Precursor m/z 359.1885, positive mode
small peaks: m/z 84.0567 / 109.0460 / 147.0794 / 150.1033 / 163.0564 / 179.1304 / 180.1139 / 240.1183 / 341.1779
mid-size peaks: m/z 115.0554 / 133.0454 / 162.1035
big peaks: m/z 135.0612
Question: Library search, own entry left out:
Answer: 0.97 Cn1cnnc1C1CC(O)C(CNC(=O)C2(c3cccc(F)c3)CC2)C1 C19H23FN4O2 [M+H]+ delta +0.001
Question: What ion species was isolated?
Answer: [M+H]+
Question: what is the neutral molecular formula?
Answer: C19H23FN4O2
Question: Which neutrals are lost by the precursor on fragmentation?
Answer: H2O (water) to 341.1779
Question: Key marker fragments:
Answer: 109.0460 = fluorobenzyl
Question: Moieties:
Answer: amide; alcohol; benzene ring; aryl fluoride
Question: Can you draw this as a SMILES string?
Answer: Cn1cnnc1C1CC(O)C(CNC(=O)C2(c3ccc(F)cc3)CC2)C1
Question: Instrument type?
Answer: Bruker timsTOF Pro 2
Question: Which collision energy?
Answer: 40 eV
Question: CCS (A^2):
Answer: 188.5
